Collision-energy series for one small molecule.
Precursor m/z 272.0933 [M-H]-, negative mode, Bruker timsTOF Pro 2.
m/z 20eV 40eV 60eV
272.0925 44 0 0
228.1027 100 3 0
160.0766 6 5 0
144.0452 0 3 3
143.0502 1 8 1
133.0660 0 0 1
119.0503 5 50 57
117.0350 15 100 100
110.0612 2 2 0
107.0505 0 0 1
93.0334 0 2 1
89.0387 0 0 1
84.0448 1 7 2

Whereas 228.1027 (C14H14NO2-) is the most intense fragment under gentle conditions, 117.0350 (C8H5O-) prevails under harsh ones.
1. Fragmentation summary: 228.1027 C14H14NO2-; 119.0503 C8H7O-; 117.0350 C8H5O-
2. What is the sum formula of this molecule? C15H15NO4
3. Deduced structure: CC(NC(=O)C1CC1C(=O)O)c1cc2ccccc2o1
